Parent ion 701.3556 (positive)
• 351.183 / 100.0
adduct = [2M+H]+
neutral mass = 350.1743
formula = C20H22N4O2
fragments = 351.183 C20H23N4O2+
instrument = Bruker timsTOF Pro 2
collision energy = 20 eV
ccs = 261.4
